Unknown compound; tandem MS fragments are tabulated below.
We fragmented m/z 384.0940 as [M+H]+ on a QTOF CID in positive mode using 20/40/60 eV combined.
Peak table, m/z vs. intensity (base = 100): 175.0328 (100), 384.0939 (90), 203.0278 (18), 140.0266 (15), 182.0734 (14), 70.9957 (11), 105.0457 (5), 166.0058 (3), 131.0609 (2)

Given [M+H]+, one obtains M = 384.0940 - 1.0073 = 383.0867 Da.
Of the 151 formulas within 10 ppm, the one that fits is C20H18ClN3OS (+2.1 ppm, RDBE 13).
Working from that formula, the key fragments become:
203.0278 C10H7N2OS+, loss of C10H12ClN
182.0734 C10H13ClN+, loss of C10H6N2OS
175.0328 C9H7N2S+, loss of C11H12ClNO
140.0266 C7H7ClN+, loss of C13H12N2OS
Explained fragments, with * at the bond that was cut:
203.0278 *C(=O)Cc1csc(-c2cccnc2)n1
182.0734 *N1CCCCc2cc(Cl)ccc21
175.0328 *Cc1csc(-c2cccnc2)n1
Result: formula C20H18ClN3OS, SMILES O=C(Cc1csc(-c2cccnc2)n1)N1CCCCc2cc(Cl)ccc21
